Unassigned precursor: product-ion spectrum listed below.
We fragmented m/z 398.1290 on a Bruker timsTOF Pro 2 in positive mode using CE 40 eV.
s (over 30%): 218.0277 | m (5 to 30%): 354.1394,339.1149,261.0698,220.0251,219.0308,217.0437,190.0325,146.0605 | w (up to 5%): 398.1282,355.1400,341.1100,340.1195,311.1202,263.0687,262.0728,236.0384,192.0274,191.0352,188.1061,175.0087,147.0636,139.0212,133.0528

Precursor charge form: [M+H]+. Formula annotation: C19H19N5O3S. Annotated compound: 4-[2-(4-methoxyphenyl)-1,3-thiazole-4-carbonyl]-1-(1-methyl-1H-pyrazol-4-yl)piperazin-2-one. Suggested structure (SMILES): n1(C)cc(N2CCN(C(=O)c3csc(-c4ccc(OC)cc4)n3)CC2=O)cn1.
